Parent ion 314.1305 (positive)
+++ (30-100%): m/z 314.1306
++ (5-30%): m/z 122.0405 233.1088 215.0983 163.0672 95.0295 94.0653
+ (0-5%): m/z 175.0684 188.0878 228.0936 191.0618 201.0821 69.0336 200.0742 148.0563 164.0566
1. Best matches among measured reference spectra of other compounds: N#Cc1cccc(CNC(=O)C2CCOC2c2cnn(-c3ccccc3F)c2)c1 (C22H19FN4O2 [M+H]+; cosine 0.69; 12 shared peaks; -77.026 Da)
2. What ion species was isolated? [M+H]+
3. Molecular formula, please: C17H16FN3O2
4. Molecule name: (2S,3S)-2-[1-(2-fluorophenyl)-1H-pyrazol-4-yl]-N-(prop-2-yn-1-yl)oxolane-3-carboxamide
5. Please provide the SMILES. C#CCNC(=O)C1CCOC1c1cnn(-c2ccccc2F)c1
6. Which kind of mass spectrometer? Bruker timsTOF Pro 2
7. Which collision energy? 20/40/60 eV combined
8. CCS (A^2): 175.7
